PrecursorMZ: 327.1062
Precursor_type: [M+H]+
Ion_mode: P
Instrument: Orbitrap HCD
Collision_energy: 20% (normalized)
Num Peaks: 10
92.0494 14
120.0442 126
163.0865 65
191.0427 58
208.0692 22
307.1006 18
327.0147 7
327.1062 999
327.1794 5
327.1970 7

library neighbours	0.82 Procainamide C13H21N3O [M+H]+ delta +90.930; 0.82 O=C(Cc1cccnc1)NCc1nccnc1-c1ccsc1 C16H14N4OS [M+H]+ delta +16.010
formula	C14H13F3N4O2
fragments	191.0427 C7H6F3N2O+, 163.0865 C9H11N2O+, 120.0442 C7H6NO+
smiles	O=C(Cc1cccnc1)NCCn1nc(C(F)(F)F)ccc1=O
